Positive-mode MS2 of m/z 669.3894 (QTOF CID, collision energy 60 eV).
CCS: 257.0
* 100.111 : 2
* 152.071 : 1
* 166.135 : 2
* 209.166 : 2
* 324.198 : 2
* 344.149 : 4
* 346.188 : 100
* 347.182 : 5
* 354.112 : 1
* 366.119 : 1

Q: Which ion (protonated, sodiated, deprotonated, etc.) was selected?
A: [2M+Na]+
Q: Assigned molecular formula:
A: C20H25N3O
Q: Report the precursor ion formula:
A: C40H50N6NaO2+
Q: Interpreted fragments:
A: 346.188 C20H25N3NaO+
Q: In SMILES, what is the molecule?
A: c1cccc(C2CC2C(=O)N2CCC(Cc3cnn(C)c3)C2)c1C
